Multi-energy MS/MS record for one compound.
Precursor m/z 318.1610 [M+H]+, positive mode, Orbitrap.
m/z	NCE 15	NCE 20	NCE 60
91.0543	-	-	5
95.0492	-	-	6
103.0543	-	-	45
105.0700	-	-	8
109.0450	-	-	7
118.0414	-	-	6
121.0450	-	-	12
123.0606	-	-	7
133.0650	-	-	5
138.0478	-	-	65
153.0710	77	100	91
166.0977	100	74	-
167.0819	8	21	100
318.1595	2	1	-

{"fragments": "166.0977 C8H12N3O+; 153.0710 C9H10FO+; 138.0478 C8H7FO+; 121.0450 C8H6F+; 103.0543 C8H7+", "formula": "C17H20FN3O2", "smiles": "COc1ccc(C(C)NC(=O)c2cn3c(n2)CCCC3)cc1F"}
